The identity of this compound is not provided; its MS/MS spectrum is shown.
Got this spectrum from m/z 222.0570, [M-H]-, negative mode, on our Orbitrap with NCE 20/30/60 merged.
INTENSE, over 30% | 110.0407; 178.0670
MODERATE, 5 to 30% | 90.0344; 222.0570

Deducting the [M-H]- adduct from the precursor gives 222.0570 + 1.0073 = 223.0643 Da.
With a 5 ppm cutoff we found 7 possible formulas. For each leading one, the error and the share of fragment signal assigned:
C9H12F3NS +0.1 ppm, 46%
C11H10FNO3 -0.9 ppm, 100%
C6H11ClFN5O +3.0 ppm, 41%
C5H11FN5O2P +3.8 ppm, 46%
m/z 178.0670 fits C11H10FNO3 (as C10H9FNO-) and rules out C9H12F3NS.
Top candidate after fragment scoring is C11H10FNO3 at -0.9 ppm with RDBE 7.
Annotated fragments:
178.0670 C10H9FNO-, loss of carbon dioxide (CO2)
110.0407 C6H5FN-, loss of C5H4O3
90.0344 C6H4N-, loss of C5H5FO3
Verdict: O=C(O)C1(C(=O)Nc2cccc(F)c2)CC1 (formula C11H10FNO3).
Alternative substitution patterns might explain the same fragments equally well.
